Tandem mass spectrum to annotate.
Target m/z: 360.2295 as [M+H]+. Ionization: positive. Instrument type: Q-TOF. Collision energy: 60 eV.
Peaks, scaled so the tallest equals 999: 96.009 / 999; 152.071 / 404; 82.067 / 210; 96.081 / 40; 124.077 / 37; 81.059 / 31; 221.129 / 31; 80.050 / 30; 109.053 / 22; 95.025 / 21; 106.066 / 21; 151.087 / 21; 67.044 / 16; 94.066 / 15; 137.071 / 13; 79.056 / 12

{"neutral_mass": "359.2209", "precursor_ion": "C20H30N3O3+", "fragments": "152.071 C8H10NO2+; 96.009 C4H2NO2+; 82.067 C5H8N+", "formula": "C20H29N3O3", "rdbe": "8", "groups": "amide", "smiles": "CC(C)(C)c1nc(C(=O)N2CC3(CN(C(=O)CC4CC4(C)C)C3)C2)co1"}
